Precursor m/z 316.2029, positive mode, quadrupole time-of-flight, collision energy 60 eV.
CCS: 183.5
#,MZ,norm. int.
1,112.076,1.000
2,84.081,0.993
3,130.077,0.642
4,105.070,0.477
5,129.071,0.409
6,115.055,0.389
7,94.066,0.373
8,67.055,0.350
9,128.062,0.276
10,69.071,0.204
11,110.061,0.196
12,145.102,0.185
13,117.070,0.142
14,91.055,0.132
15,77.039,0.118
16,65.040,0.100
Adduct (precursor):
[M+H]+
Determine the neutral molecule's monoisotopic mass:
315.1947
What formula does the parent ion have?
C18H26N3O2+
Fragment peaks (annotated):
130.077 C10H10+; 129.071 C10H9+; 112.076 C6H10NO+; 105.070 C8H9+; 84.081 C5H10N+
Peak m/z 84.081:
C5H10N+
From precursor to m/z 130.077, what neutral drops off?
C8H16N3O2
Any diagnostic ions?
84.081 = tetrahydropyridinium (piperidine type)
Identify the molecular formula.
C18H25N3O2
Determine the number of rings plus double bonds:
8
Substructure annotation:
amide, urea, benzene ring, piperidine
Which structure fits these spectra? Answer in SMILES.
Cc1ccc(C2CC2NC(=O)N2CCC(C(N)=O)CC2)cc1C
Best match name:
N1-[2-(3,4-dimethylphenyl)cyclopropyl]piperidine-1,4-dicarboxamide
